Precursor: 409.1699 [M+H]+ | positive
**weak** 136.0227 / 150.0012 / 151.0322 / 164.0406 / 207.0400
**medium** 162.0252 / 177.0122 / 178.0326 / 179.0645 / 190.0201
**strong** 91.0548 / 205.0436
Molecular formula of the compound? C22H24N4O2S. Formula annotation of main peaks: 205.0436 C10H9N2OS+; 177.0122 C8H5N2OS+; 91.0548 C7H7+. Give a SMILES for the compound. CCc1ccc2nc(NC(=O)NCC3CC(=O)N(Cc4ccccc4)C3)sc2c1. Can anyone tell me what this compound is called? 1-[(1-benzyl-5-oxopyrrolidin-3-yl)methyl]-3-(6-ethyl-1,3-benzothiazol-2-yl)urea. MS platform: Bruker timsTOF Pro 2. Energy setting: 60 eV. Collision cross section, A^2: 194.9.
